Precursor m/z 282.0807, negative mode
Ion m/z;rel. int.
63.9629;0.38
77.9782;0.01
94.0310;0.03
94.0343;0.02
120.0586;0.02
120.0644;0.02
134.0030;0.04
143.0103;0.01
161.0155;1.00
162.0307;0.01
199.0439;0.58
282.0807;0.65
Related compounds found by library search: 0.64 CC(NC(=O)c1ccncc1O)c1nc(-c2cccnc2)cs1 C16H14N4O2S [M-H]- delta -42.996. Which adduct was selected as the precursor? [M-H]-. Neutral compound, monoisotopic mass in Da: 283.0878. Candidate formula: C13H17NO4S. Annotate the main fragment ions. 199.0439 C9H11O3S-, 161.0155 C5H7NO3S-, 134.0030 C4H6O3S-, 63.9629 O2S-. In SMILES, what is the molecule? C(=O)(CS(=O)(=O)Cc1cccc(OC)c1)NC1CC1. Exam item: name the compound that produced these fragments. N-cyclopropyl-2-[(3-methoxyphenyl)methanesulfonyl]acetamide. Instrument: Bruker timsTOF Pro 2. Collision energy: stepped 20/40/60 eV. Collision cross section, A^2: 160.8.
